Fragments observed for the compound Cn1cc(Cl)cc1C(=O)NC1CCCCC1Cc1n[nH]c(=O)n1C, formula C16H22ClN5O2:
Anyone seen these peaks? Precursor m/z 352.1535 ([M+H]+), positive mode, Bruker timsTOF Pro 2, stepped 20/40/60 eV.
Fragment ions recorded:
78.034 <9%> / 79.054 <3%> / 81.070 <18%> / 87.000 <8%> / 112.051 <18%> / 114.011 <12%> / 114.067 <7%> / 126.066 <2%>
142.006 <87%> / 194.129 <75%> / 237.135 <100%> / 352.154 <20%>
